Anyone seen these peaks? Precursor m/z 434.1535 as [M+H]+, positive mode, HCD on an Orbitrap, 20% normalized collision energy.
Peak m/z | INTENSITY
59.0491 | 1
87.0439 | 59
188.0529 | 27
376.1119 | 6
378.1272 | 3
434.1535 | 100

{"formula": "C24H23N3O3S", "fragments": "376.1119 C21H18N3O2S+; 188.0529 C11H10NS+; 87.0439 C4H7O2+", "smiles": "Cc1ccc(-c2csc(Cn3nc(CC4OCCCO4)c4ccccc4c3=O)n2)cc1", "name": "PHT-7.3"}
